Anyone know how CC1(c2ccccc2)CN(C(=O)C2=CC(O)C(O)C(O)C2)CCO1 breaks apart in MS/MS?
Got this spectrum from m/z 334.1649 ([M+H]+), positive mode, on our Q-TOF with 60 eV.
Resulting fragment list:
mz | 83.050 | 91.055 | 93.034 | 104.050 | 105.071 | 111.044 | 115.055 | 117.071 | 128.063 | 132.082 | 141.071 | 144.082
RelativeIntensity | 100 | 71 | 24 | 21 | 21 | 28 | 95 | 66 | 23 | 22 | 21 | 22
label | C5H7O+ | C7H7+ | C6H5O+ | C7H6N+ | C8H9+ | C6H7O2+ | C9H7+ | C9H9+ | C10H8+ | C9H10N+ | C11H9+ | C10H10N+
